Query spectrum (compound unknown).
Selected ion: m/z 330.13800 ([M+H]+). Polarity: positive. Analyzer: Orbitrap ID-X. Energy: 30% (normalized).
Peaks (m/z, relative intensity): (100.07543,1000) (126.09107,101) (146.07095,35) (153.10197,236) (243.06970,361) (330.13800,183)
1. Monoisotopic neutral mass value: 329.1310
2. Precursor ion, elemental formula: C16H20N5OS+
3. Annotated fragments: 243.06970 C12H11N4S+, 126.09107 C7H12NO+, 100.07543 C5H10NO+
4. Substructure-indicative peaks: 100.07543 = methylene-morpholinium
5. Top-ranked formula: C16H19N5OS
6. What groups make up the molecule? tertiary amine; benzene ring; morpholine
7. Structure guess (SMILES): c1ccc(-c2nnc3sc(CCCN4CCOCC4)nn23)cc1
